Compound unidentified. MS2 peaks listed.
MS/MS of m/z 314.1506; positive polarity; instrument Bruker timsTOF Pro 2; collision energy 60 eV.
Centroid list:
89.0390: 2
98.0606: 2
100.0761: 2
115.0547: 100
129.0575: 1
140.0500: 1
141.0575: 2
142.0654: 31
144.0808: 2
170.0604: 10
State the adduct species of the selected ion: [M+H]+
Which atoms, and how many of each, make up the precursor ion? C17H20N3O3+
Product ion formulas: 170.0604 C11H8NO+; 142.0654 C10H8N+
Propose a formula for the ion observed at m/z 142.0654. C10H8N+
Neutral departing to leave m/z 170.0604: C6H12N2O2
What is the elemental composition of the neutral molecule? C17H19N3O3
Structural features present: amide, alcohol, benzene ring, pyridine, piperidine
Assigned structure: Cc1c(C(=O)N2CCC(O)(C(N)=O)CC2)cnc2ccccc12
Compound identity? 4-hydroxy-1-(4-methylquinoline-3-carbonyl)piperidine-4-carboxamide
